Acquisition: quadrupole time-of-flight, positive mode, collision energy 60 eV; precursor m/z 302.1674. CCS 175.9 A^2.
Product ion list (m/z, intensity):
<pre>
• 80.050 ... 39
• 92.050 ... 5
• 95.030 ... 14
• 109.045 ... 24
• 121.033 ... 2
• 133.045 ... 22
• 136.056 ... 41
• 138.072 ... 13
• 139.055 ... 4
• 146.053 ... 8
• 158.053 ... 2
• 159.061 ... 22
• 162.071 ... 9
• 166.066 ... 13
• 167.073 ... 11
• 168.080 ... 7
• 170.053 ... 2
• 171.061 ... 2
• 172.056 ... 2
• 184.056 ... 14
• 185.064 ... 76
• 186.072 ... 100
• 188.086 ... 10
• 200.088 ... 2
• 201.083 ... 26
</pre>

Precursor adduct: [M+H]+. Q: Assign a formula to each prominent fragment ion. 201.083 C12H10FN2+; 186.072 C12H9FN+; 185.064 C12H8FN+; 136.056 C8H7FN+; 109.045 C7H6F+. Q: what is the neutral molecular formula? C17H20FN3O. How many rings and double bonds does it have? 9. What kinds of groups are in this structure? urea, benzene ring, pyridine, aryl fluoride. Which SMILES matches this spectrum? CC(C)NC(=O)N(C)C(c1ccc(F)cc1)c1cccnc1.
